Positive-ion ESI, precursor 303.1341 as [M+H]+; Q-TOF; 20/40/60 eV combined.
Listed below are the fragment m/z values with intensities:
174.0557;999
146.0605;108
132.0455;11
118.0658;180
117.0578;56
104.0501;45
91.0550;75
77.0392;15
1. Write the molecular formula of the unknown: C16H18N2O4
2. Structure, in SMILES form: O=C(O)CCN(C(=O)c1ccc2c(c1)CCC(=O)N2)C1CC1
